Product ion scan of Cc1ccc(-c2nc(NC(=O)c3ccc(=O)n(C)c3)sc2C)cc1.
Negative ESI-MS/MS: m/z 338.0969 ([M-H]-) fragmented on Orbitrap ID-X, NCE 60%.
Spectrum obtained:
strong (above 30% of base peak): 176.0452 / 41.9979
medium (5-30%): 133.0397
weak (below 5%): 288.0762 / 124.0394 / 108.0445
